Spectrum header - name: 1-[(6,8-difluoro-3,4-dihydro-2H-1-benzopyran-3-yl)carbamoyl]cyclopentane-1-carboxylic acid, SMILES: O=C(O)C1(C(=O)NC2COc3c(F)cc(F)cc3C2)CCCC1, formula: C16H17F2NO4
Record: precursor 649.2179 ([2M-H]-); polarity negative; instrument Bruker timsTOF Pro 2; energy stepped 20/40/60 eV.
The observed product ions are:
112.0768 34 C6H10NO-
129.0157 3 C6H3F2O-
138.0919 7 C8H12NO-
155.0319 3 C8H5F2O-
167.0313 2 C9H5F2O-
184.0572 4
280.1155 100 C15H16F2NO2-
324.1051 89 C16H16F2NO4-
Collision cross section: 247.1
